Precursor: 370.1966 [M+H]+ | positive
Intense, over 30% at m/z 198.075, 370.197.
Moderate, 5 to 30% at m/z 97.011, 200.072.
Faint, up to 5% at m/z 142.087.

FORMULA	C18H28FN3O2S
FRAGMENTS	198.075 C10H13FNS+; 97.011 C5H5S+
SMILES	CN(CC(O)CN1CCCC1=O)CC1CC(F)CN1Cc1cccs1
INSTRUMENT	Bruker timsTOF Pro 2
COLLISION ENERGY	20 eV
CCS	181.8
